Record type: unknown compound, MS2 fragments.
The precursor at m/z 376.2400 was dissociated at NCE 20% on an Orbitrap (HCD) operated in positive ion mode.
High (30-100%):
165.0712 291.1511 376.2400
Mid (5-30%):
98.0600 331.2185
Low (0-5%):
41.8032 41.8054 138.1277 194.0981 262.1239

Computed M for [M+H]+: 376.2400 - 1.0073 = 375.2327
Within 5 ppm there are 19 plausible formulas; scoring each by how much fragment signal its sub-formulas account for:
C22H34NO2P 0.0 ppm, 94%
C21H30FN3O2 +1.4 ppm, 98%
C16H31ClFN7 +3.7 ppm, 79%
The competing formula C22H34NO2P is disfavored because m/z 194.0981, explained by C21H30FN3O2 as C11H13FNO+, is not a subformula ion of it.
Fragment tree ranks C21H30FN3O2 first (+1.4 ppm, RDBE 8).
Peak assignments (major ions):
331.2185 C20H28FN2O+, loss of formamide (or NH3 + CO) (CH3NO)
291.1511 C16H20FN2O2+, loss of piperidine (C5H11N)
262.1239 C15H17FNO2+, loss of C6H14N2
165.0712 C10H10FO+, loss of C11H21N3O
98.0600 C5H8NO+, loss of C16H23FN2O
Product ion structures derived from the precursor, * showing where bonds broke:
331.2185 *C1(N2CCCCC2)CCN(CCCC(=O)c2ccc(F)cc2)CC1
291.1511 *C1(C(N)=O)CCN(CCCC(=O)c2ccc(F)cc2)CC1
165.0712 *CCCC(=O)c1ccc(F)cc1
Everything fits Pipamperone, C21H30FN3O2, SMILES NC(=O)C1(N2CCCCC2)CCN(CCCC(=O)c2ccc(F)cc2)CC1.
Compound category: Organic oxygen compounds > Organooxygen compounds > Carbonyl compounds
